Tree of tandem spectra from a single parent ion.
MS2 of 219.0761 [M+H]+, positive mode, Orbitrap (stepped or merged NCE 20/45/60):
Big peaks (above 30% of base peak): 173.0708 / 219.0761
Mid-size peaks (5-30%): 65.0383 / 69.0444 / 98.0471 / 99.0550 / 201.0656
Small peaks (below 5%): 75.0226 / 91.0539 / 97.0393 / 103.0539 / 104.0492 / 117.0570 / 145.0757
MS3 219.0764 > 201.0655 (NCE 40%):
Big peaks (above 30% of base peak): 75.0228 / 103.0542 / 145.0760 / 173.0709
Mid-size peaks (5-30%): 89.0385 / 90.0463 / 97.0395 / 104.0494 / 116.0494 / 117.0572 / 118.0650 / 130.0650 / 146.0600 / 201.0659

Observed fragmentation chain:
C11H11N2O3+ -(H2O)-> C11H9N2O2+
FORMULA	C11H10N2O3
SMILES	Cn1ccnc1Oc1cccc(C(=O)O)c1
NAME	3-[(1-methyl-1h-imidazol-2-yl)oxy]benzoic acid
